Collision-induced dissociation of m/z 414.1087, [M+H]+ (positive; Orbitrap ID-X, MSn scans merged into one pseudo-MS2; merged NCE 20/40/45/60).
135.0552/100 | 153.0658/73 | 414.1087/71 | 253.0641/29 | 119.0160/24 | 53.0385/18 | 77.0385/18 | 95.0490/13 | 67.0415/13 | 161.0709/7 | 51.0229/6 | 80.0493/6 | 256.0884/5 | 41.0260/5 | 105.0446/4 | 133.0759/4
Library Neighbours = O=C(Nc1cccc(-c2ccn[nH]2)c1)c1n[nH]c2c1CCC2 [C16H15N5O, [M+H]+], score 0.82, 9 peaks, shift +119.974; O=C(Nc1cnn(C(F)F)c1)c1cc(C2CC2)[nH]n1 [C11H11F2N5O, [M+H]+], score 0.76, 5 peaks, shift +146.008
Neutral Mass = 413.1021
Candidate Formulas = C14H17FN7O5P (+0.3 ppm), C19H11F4N7 (+0.5 ppm), C12H19F3N7O2PS (+0.9 ppm), C18H18F3N3O3S (-1.6 ppm); 106 CHNOPSFCl formulas within 5 ppm
Formula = C18H18F3N3O3S
Precursor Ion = C18H19F3N3O3S+
Smiles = O=C(Nc1ccccc1C(F)(F)F)c1c2c(nn1C1CCS(=O)(=O)C1)CCC2
